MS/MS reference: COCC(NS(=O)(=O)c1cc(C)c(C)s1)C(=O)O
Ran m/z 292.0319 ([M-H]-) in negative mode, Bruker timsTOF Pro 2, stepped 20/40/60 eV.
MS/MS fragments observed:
292.033:17 216.016:100 190.001:8 174.990:39 111.027:82 105.997:4 96.004:3 77.966:3 70.996:3
Ion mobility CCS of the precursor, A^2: 164.1
